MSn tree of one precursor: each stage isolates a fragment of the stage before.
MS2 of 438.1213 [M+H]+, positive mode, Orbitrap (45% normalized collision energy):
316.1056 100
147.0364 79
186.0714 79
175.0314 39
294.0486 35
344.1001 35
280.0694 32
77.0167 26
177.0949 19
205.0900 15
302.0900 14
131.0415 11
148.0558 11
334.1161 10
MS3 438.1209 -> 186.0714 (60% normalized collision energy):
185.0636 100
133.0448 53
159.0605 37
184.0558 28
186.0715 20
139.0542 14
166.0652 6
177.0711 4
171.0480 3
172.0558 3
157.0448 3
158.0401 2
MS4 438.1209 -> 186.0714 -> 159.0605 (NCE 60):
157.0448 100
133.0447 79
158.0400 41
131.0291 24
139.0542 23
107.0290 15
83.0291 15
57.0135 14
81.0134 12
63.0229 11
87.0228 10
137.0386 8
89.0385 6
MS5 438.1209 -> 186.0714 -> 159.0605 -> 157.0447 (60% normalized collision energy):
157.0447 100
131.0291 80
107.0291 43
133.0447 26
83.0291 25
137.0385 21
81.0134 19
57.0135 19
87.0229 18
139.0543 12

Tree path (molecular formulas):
C19H19F3N5O2S+ -(C7H10F2N4O2S)-> C12H9FN+ -(CHN)-> C11H8F+ -(H2)-> C11H6F+
Formula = C19H18F3N5O2S
Name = Elenbecestat
Smiles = N(C(=O)c1cnc(C(F)F)cn1)c1ccc(F)c(C23COC(C)C2CSC(N)=N3)c1
